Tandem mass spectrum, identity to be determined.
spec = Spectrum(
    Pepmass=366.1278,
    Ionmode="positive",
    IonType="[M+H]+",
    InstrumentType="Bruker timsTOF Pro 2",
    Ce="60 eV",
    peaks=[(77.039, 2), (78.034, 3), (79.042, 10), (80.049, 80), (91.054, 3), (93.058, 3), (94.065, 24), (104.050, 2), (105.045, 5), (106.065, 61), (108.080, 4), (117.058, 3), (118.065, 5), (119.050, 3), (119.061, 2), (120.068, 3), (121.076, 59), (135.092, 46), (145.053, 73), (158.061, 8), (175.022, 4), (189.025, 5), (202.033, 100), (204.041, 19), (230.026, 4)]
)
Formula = C20H19N3O2S
Groups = amide, benzene ring, pyridine, thiazole
Smiles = CC(c1ccncc1)N(C)C(=O)c1cnc(-c2ccc3c(c2)CCO3)s1
